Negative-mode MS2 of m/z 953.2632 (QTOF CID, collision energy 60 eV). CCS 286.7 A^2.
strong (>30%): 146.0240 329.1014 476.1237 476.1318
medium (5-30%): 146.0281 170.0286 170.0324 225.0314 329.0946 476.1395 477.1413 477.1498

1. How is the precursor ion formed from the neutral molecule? [2M-H]-
2. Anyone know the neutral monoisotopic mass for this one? 477.1358
3. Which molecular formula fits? C25H23N3O5S
4. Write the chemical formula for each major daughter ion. 170.0286 C7H8NO2S-
5. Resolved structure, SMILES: NS(=O)(=O)c1ccc(CCNC(=O)C(Cc2ccccc2)N2C(=O)c3ccccc3C2=O)cc1
